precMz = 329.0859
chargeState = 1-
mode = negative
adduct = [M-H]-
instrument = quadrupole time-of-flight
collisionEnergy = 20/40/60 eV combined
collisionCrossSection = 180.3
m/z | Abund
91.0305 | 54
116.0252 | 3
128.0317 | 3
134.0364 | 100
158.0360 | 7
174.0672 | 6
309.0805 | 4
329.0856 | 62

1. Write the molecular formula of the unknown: C16H12F2N4O2
2. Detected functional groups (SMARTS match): amide; lactam; nitrile; benzene ring; aryl fluoride
3. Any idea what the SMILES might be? N#Cc1c[nH]c(C(=O)NC2CC(=O)N(c3c(F)cccc3F)C2)c1
